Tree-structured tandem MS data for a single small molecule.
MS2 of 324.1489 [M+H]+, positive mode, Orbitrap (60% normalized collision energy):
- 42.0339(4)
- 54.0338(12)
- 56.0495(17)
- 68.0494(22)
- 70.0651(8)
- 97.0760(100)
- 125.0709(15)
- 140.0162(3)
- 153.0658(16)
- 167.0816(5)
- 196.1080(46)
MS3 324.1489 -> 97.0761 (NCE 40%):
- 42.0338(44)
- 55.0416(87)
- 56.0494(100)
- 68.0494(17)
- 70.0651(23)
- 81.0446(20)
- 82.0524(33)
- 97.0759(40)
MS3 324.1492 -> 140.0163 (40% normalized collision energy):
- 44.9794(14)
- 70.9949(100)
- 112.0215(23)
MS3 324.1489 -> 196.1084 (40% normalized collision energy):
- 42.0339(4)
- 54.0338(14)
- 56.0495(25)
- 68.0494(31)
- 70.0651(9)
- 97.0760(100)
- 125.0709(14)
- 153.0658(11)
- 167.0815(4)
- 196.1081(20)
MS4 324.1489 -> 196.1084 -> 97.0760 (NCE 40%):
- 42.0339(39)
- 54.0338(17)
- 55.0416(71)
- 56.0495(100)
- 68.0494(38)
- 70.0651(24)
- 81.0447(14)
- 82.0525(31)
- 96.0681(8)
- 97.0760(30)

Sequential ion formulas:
C14H22N5O2S+ -(C9H13N3O2S)-> C5H9N2+
C14H22N5O2S+ -(C5H8N2S)-> C9H14N3O2+ -(C4H5NO2)-> C5H9N2+
- Elemental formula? C14H21N5O2S
- Structure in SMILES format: CCN1C(=O)C2CN(Cc3nc(C(C)C)ns3)CCN2C1=O
